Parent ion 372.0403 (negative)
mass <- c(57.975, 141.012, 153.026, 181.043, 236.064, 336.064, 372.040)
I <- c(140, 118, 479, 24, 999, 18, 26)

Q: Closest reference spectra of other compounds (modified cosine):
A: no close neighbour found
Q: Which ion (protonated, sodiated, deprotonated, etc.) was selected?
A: [M+Cl]-
Q: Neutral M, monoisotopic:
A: 337.0697
Q: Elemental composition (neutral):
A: C15H13F2N3O2S
Q: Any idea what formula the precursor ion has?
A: C15H13ClF2N3O2S-
Q: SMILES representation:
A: Cc1cc(=O)n2c(n1)SCC2CC(=O)Nc1ccc(F)c(F)c1
Q: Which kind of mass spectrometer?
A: Orbitrap ID-X
Q: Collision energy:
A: merged NCE 15/20/60
